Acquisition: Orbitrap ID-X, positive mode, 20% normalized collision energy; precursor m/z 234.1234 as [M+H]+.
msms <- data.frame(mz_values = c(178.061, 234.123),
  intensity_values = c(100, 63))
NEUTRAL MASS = 233.1164
FORMULA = C12H15N3O2
GROUPS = carboxylic acid, pyridine, pyrazole
SMILES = CCC(C)n1ncc2c(C(=O)O)cc(C)nc21
